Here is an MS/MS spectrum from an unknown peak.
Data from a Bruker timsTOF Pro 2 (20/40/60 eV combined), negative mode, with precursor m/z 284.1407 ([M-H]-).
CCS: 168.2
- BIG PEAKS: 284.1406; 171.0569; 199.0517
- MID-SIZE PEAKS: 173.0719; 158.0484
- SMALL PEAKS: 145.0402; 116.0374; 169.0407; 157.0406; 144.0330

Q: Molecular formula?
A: C16H19N3O2
Q: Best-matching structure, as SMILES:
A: C1CC1C(C)NC(=O)CCc1nc2ccccc2c(=O)[nH]1
Q: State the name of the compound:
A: N-(1-cyclopropylethyl)-3-(4-oxo-3,4-dihydroquinazolin-2-yl)propanamide
